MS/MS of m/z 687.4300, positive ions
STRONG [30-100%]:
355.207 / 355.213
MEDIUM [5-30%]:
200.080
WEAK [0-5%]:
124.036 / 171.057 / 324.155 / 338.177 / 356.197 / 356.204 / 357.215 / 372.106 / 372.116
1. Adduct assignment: [2M+Na]+
2. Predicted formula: C18H28N4O2
3. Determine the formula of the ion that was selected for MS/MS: C36H56N8NaO4+
4. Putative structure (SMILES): C1CCCCC(NC(=O)CN(C)CC(=O)Nc2cccc(C)n2)C1
5. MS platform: Bruker timsTOF Pro 2
6. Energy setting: 60 eV
7. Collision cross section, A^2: 275.8
